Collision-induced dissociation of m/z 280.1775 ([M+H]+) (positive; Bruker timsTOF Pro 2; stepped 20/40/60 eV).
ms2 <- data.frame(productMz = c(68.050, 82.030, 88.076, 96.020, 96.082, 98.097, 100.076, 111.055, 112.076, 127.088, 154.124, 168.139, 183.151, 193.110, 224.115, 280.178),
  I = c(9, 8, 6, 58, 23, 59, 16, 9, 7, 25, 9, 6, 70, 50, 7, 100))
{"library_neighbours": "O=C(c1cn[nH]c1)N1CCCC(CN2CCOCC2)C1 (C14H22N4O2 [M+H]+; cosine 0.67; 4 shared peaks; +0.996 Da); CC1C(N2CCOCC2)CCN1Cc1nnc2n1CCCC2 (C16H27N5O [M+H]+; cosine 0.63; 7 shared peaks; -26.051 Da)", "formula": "C13H21N5O2", "precursor_ion": "C13H22N5O2+", "fragments": "193.110 C9H13N4O+, 183.151 C10H19N2O+, 127.088 C6H11N2O+, 98.097 C6H12N+, 96.020 C3H2N3O+", "neutral_losses": "C4H9NO (morpholine) to 193.110", "diagnostic_ions": "100.076 = methylene-morpholinium", "groups": "amide, tertiary amine, morpholine, pyrrolidine", "smiles": "[nH]1cc(C(=O)N2CC(CC)C(N3CCOCC3)C2)nn1"}
